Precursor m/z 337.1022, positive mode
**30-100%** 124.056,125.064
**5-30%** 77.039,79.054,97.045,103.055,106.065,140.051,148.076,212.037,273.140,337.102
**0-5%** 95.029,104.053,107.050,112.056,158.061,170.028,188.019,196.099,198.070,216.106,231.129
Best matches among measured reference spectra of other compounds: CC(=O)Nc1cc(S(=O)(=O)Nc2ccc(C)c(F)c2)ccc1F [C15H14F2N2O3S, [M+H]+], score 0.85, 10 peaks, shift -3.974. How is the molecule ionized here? [M+H]+. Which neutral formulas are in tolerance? C9H23ClFN4O2PS (-0.8 ppm), C16H17FN2O3S (+1.6 ppm), C14H19F3N2S2 (+2.2 ppm), C12H16N8S2 (+2.9 ppm), C14H17ClN6S (+7.5 ppm); 93 CHNOPSFCl formulas within 10 ppm. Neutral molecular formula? C16H17FN2O3S. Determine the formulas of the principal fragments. 212.037 C9H10NO3S+; 188.019 C7H7FNO2S+; 124.056 C7H7FN+; 106.065 C7H8N+; 97.045 C6H6F+; 77.039 C6H5+. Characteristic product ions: 77.039 = phenyl. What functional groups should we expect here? amide, aniline nitrogen, sulfonamide, benzene ring, aryl fluoride. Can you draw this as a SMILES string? CC(=O)Nc1cc(S(=O)(=O)Nc2ccc(C)c(F)c2)ccc1C. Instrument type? Bruker timsTOF Pro 2. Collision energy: stepped 20/40/60 eV. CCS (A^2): 182.6.
